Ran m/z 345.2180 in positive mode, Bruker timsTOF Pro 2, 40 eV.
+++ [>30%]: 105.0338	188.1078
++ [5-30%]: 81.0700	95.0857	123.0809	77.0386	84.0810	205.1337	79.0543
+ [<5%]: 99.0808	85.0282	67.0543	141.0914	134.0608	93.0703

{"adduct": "[M+H]+", "neutral_mass": "344.2100", "candidate_formulas": "C15H31F3N2OS (-0.6 ppm), C20H28N2O3 (+2.1 ppm), C18H30F2N2S (+2.8 ppm), C14H29N6O2P (+5.1 ppm); 27 CHNOPSFCl formulas within 10 ppm", "formula": "C20H28N2O3", "smiles": "CC1CCC(CCC(=O)NC2CCCN(C(=O)c3ccccc3)C2)O1", "name": "N-(1-benzoylpiperidin-3-yl)-3-(5-methyloxolan-2-yl)propanamide"}
